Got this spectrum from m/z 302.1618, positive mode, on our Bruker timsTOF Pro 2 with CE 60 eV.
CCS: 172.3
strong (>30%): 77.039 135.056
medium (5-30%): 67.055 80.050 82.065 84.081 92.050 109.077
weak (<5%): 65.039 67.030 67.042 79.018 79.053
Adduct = [M+H]+
Neutral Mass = 301.1539
Fragments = 135.056 C7H7N2O+, 109.077 C6H9N2+, 92.050 C6H6N+, 84.081 C5H10N+, 82.065 C5H8N+, 80.050 C5H6N+, 67.055 C5H7+
Formula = C15H19N5O2
Rdbe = 9
Name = 5-cyclopropyl-N-[1-(5-methyl-1,2,4-oxadiazol-3-yl)cyclopentyl]-1H-pyrazole-3-carboxamide
Smiles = C1CC1c1cc(C(=O)NC2(c3noc(C)n3)CCCC2)n[nH]1
